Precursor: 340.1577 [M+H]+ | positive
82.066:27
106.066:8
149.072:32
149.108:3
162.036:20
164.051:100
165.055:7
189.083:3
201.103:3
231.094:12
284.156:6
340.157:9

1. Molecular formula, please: C18H18FN5O
2. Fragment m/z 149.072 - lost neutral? C10H10FN3
3. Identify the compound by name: 1-[1-(4-fluorophenyl)-1H-1,2,3-triazole-4-carbonyl]-4-(1H-pyrrol-1-yl)piperidine
4. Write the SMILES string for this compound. C1CC(n2cccc2)CCN1C(=O)c1cn(-c2ccc(F)cc2)nn1
5. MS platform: Bruker timsTOF Pro 2
6. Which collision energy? 20 eV
7. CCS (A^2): 181.8
